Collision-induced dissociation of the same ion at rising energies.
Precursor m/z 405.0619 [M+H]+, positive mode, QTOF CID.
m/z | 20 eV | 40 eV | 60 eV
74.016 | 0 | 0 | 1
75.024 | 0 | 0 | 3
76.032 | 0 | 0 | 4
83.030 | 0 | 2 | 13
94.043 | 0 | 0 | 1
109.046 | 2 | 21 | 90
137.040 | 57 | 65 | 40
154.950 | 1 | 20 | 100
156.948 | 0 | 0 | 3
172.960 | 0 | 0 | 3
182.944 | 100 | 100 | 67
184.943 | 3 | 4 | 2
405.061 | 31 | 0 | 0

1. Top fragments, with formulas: 182.944 C7H4BrO+, 137.040 C8H6FO+, 109.046 C7H6F+
2. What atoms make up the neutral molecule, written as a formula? C19H18BrFN2O2
3. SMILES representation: Cc1cc(F)cc(C(=O)N2CCN(C(=O)c3ccc(Br)cc3)CC2)c1
4. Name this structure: 1-(4-bromobenzoyl)-4-(3-fluoro-5-methylbenzoyl)piperazine
